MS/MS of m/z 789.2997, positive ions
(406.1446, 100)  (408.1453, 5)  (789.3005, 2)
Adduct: [2M+Na]+. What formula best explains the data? C22H25NO3S. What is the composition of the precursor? C44H50N2NaO6S2+. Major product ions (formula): 406.1446 C22H25NNaO3S+. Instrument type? Bruker timsTOF Pro 2. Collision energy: 20 eV. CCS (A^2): 274.1.
